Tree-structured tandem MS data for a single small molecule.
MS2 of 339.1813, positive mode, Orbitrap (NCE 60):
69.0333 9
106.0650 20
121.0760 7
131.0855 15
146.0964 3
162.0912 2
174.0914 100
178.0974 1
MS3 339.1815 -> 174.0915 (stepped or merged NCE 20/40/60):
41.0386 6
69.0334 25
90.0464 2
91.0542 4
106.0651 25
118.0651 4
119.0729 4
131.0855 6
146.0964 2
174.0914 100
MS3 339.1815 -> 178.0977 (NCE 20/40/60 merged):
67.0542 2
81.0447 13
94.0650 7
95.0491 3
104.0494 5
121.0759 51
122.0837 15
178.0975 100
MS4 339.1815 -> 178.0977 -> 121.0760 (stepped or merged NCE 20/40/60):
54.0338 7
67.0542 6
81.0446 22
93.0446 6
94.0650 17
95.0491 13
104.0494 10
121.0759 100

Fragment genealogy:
C19H23N4O2+ -(C8H11N3O)-> C11H12NO+
C19H23N4O2+ -(C10H11NO)-> C9H12N3O+ -(C2H3NO)-> C7H9N2+
In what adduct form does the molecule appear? [M+H]+
Determine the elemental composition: C19H22N4O2
Tentative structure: O=C(NCc1ccc(N2CCCC2=O)cc1)C1CCn2cncc2C1
